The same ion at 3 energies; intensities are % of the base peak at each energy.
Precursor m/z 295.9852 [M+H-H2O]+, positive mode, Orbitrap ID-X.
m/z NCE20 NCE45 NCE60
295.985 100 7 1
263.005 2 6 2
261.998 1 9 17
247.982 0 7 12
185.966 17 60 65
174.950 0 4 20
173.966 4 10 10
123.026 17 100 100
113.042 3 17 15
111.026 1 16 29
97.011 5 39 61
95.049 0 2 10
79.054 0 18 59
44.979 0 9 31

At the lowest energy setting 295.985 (C11H11BrN3S+) is the base peak; at the highest, 123.026 (C7H7S+) is.
fragments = 185.966 C5H5BrN3+, 173.966 C4H5BrN3+, 123.026 C7H7S+, 113.042 C6H9S+, 111.026 C6H7S+, 97.011 C5H5S+
formula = C11H12BrN3OS
smiles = Cc1ccsc1C(O)CNc1ncc(Br)cn1
